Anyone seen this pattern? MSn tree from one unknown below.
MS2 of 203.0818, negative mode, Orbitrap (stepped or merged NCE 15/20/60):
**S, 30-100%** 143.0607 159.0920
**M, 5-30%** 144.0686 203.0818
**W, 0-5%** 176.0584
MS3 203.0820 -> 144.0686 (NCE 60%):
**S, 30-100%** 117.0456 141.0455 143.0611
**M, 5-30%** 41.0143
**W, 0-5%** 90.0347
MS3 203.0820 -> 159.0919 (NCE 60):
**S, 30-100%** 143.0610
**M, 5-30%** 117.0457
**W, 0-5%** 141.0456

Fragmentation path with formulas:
C11H11N2O2- -(C2H3O2)-> C9H8N2-
C11H11N2O2- -(CO2)-> C10H11N2-
{"adduct": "[M-H]-", "formula": "C11H12N2O2", "smiles": "CCc1nc2ccccc2n1CC(=O)O"}
